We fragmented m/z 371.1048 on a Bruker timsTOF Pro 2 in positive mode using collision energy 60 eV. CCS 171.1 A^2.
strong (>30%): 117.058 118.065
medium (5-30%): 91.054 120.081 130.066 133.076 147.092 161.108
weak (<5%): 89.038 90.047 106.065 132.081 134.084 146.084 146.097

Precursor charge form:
[M+H]+
Top-ranked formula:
C17H17F3N2O2S
Propose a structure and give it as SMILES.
O=S(=O)(c1ccccc1C(F)(F)F)N1CCN(C)Cc2ccccc21
